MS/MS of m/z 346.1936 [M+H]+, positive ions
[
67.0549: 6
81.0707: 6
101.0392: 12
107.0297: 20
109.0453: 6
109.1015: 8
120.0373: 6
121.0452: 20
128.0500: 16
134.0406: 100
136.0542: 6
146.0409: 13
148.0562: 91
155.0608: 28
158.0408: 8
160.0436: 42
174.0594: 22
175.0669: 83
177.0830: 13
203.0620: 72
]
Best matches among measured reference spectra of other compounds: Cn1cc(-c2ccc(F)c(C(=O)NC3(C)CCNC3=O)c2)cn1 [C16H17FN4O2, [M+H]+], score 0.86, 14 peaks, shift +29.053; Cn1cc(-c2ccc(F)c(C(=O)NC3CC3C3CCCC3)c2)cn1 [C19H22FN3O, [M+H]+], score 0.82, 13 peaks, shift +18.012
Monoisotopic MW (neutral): 345.1853
Q: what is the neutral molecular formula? C19H24FN3O2
Product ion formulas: 203.0620 C11H8FN2O+, 175.0669 C10H8FN2+, 174.0594 C10H7FN2+, 160.0436 C9H5FN2+, 155.0608 C10H7N2+, 148.0562 C9H7FN+, 134.0406 C8H5FN+, 107.0297 C7H4F+
Interpret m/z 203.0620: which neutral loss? C8H17NO
Anyone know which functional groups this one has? amide; alcohol; benzene ring; pyrazole; aryl fluoride
In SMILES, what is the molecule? Cn1cc(-c2ccc(F)c(C(=O)NCC3(C)CCCCC3O)c2)cn1
What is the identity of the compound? 2-fluoro-N-[(2-hydroxy-1-methylcyclohexyl)methyl]-5-(1-methyl-1H-pyrazol-4-yl)benzamide
MS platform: Bruker timsTOF Pro 2
Energy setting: 60 eV
Collision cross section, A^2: 187.9
